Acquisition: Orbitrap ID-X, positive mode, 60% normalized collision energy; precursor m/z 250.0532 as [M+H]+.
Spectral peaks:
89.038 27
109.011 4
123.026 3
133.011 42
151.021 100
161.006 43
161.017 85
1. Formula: C12H11NO3S
2. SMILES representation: CC(NC(=O)c1ccc2sccc2c1)C(=O)O
